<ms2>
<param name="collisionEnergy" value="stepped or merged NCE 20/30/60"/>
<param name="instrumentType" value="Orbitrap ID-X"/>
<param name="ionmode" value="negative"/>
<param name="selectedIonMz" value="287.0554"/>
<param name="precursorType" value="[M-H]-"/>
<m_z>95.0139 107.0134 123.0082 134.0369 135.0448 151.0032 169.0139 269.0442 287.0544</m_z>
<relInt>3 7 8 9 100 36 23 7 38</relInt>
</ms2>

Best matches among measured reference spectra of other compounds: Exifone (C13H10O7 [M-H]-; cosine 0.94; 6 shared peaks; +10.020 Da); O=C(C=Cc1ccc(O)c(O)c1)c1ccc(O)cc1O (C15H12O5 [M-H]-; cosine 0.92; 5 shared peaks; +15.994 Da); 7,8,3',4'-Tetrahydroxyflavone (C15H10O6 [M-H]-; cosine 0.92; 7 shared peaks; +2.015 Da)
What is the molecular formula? C15H12O6
Precursor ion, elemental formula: C15H11O6-
Compound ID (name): Okanin
SMILES: O=C(C=Cc1ccc(O)c(O)c1)c1ccc(O)c(O)c1O
